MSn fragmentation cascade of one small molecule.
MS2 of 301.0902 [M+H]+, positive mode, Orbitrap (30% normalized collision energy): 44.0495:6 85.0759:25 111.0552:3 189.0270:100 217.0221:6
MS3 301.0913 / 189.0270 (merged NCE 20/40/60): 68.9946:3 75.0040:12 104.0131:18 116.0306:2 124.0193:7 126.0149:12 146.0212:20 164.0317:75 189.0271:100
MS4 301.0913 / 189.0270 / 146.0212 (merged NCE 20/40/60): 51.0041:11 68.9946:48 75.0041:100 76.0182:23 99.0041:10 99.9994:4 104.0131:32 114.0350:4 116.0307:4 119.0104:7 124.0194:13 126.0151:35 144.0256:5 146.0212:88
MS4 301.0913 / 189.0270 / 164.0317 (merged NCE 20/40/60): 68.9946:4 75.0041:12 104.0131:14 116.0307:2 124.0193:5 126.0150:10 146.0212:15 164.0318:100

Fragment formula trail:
C12H12F3N4O2+, minus C5H8N2O gives C7H4F3N2O+, minus CHNO gives C6H3F3N+
1. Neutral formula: C12H11F3N4O2
2. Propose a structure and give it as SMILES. CN(CCC#N)C(=O)C(=O)Nc1cc(C(F)(F)F)ccn1
